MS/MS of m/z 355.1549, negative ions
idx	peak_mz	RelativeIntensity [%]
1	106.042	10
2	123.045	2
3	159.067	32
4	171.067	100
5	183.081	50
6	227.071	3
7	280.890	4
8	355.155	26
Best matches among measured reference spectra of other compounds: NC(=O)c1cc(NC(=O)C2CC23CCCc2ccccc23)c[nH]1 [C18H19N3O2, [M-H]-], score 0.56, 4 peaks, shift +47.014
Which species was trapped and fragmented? [M-H]-
Anyone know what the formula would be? C22H20N4O
Best-matching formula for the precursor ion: C22H19N4O-
Assign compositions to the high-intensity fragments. 183.081 C13H11O-; 171.067 C9H7N4-; 159.067 C8H7N4-
Class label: Benzene and substituted derivatives / Diphenylethers
What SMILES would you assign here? Nc1ccc2ncnc(NCCc3ccc(Oc4ccccc4)cc3)c2c1
Instrument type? Orbitrap ID-X
CE: NCE 30%
